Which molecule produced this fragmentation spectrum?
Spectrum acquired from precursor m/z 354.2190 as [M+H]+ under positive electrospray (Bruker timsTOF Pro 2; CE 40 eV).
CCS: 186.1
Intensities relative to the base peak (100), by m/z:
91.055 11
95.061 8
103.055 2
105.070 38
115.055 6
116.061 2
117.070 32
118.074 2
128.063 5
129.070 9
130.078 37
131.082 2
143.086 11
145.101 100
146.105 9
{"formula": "C21H27N3O2", "groups": "secondary amine, benzene ring", "smiles": "Cc1ccccc1C1CC(NCC2CCOC2c2nc(C3CC3)no2)C1"}
